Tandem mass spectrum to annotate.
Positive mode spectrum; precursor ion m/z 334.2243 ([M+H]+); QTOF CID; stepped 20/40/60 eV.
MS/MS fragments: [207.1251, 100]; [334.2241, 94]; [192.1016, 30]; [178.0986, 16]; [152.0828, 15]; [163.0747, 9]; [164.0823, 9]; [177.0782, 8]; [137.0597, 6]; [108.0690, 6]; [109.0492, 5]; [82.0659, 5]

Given [M+H]+, one obtains M = 334.2243 - 1.0073 = 333.2170 Da.
formula_candidates=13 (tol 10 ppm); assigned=C17H27N5O2; error=+1.6 ppm; rdbe=7
Annotated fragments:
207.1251 C10H15N4O+, loss of C7H13NO
178.0986 C9H12N3O+, loss of C8H16N2O
177.0782 C8H9N4O+, loss of C9H19NO
164.0823 C8H10N3O+, loss of C9H18N2O
152.0828 C7H10N3O+, loss of C10H18N2O
Substructure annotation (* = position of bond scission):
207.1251 *CN1CCN(c2cncc(OC)n2)CC1
178.0986 *CCN(CC*)c1cncc(OC)n1
177.0782 *Oc1cncc(N2CCN(*)CC2)n1
Structure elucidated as C1(C)CCCN(C(=O)CN2CCN(c3cncc(OC)n3)CC2)C1; its formula is C17H27N5O2.
